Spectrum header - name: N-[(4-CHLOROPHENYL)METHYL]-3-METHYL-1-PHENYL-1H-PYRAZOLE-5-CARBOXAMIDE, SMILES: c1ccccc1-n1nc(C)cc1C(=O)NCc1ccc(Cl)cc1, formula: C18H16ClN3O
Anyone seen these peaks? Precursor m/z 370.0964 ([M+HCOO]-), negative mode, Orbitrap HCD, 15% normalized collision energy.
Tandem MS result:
44.9977/15, 116.0506/2, 157.0766/4, 166.0060/5, 324.0909/100
